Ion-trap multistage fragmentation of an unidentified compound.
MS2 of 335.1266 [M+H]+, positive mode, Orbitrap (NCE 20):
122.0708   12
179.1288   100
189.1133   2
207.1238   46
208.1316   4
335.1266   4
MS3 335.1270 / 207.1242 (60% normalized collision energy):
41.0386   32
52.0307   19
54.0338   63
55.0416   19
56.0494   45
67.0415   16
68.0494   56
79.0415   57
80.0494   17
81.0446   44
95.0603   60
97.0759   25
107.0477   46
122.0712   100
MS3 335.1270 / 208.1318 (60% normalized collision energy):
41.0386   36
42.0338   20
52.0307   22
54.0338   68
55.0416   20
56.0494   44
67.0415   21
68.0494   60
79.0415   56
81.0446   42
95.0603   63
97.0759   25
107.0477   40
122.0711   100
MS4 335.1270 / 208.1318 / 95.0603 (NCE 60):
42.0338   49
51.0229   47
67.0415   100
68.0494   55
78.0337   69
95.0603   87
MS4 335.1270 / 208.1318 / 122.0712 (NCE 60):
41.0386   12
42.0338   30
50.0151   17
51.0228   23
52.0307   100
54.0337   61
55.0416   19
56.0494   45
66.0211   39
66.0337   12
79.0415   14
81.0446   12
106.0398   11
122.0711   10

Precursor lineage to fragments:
C16H20ClN4O2+, minus C6H5ClO gives C10H15N4O+
C16H20ClN4O2+, minus C6H4ClO gives C10H16N4O+, minus C5H9N2O gives C5H7N2+
C16H20ClN4O2+, minus C6H4ClO gives C10H16N4O+, minus C4H8NO gives C6H8N3+
Give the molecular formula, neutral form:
C16H19ClN4O2
Translate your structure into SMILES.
c1cc(OC(C)(C)C(=O)NN=Cc2cnn(C)c2C)ccc1Cl
Proper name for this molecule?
2-(4-chlorophenoxy)-N'-[(1,5-dimethyl-1H-pyrazol-4-yl)methylene]-2-methylpropanohydrazide
